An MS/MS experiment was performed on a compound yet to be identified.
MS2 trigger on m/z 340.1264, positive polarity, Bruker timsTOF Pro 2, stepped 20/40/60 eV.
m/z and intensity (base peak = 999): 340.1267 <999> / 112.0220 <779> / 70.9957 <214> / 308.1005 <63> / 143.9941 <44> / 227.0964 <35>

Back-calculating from [M+H]+, 340.1264 - 1.0073 yields a neutral mass of 339.1191 Da.
62 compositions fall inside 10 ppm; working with C14H21N5OS2 (+1.1 ppm; RDBE 7).
Top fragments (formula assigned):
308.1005 C13H18N5S2+, loss of methanol (CH4O)
227.0964 C9H15N4OS+, loss of C5H7NS
112.0220 C5H6NS+, loss of C9H16N4OS
Likely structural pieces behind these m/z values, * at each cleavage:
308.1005 *CCc1nsc(N2CCN(Cc3csc(C)n3)CC2)n1
227.0964 *N1CCN(c2nc(CCOC)ns2)CC1
112.0220 *Cc1csc(C)n1
The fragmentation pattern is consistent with COCCc1nsc(N2CCN(Cc3csc(C)n3)CC2)n1, formula C14H21N5OS2.
